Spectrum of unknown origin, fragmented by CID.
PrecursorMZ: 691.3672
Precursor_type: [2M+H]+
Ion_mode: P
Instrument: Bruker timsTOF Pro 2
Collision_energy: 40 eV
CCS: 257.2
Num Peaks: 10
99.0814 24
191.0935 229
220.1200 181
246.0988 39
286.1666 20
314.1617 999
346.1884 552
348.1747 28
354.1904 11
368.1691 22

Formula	C17H23N5O3
Smiles	COC1(C(=O)N2CC(C)(c3nnc(-c4cn(C)cn4)o3)C2)CCCC1
